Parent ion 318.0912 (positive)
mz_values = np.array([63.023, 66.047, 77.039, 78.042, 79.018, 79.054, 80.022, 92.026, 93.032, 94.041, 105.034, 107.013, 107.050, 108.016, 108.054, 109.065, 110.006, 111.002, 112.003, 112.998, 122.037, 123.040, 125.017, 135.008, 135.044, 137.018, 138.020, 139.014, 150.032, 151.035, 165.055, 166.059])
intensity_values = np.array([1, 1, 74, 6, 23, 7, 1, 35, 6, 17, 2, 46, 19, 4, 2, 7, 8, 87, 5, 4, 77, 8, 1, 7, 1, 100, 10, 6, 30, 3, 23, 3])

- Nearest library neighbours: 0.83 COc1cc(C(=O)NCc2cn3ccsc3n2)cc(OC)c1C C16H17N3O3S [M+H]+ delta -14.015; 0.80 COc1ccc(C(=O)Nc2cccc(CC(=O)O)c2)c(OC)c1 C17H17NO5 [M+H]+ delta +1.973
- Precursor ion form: [M+H]+
- Molecular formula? C15H15N3O3S
- Molecular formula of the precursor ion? C15H16N3O3S+
- Structure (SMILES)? COc1ccc(OC)c(C(=O)NCc2cn3ccsc3n2)c1
- MS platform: Bruker timsTOF Pro 2
- Collision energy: 60 eV
- CCS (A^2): 175.1
